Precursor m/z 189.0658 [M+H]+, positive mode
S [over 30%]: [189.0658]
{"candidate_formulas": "C10H8N2O2 (-0.3 ppm), C7H12ClF3 (+3.0 ppm), C5H9ClN6 (+4.3 ppm)", "formula": "C10H8N2O2", "rdbe": "8", "instrument": "Orbitrap ID-X", "collision_energy": "NCE 15%"}
